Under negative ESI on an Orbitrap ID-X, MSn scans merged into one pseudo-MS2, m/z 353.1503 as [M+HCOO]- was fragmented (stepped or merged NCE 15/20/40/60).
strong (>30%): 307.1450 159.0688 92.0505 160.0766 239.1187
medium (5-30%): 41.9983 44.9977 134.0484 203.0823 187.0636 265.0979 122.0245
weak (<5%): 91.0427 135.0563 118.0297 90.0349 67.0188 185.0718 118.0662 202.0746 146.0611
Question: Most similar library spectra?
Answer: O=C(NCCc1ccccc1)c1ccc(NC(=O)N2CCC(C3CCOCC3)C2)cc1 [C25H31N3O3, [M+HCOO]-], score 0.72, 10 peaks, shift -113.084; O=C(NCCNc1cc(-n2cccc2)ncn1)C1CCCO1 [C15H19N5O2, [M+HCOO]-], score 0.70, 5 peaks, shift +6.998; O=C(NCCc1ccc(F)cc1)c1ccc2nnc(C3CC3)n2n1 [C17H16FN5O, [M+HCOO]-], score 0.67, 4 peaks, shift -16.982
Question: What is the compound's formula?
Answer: C19H20N2O2
Question: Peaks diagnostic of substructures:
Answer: 41.9983 = cyanate
Question: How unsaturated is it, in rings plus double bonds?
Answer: 11
Question: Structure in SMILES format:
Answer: CC(NC(=O)c1ccc(NC(=O)C2CC2)cc1)c1ccccc1
